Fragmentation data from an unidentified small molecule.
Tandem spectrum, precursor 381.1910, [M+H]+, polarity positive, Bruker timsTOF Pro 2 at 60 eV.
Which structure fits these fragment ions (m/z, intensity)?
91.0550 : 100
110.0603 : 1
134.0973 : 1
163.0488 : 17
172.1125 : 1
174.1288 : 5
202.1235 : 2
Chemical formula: C19H23F3N4O
SMILES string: O=C(NCc1nccn1CC(F)(F)F)C1CCCN(Cc2ccccc2)C1
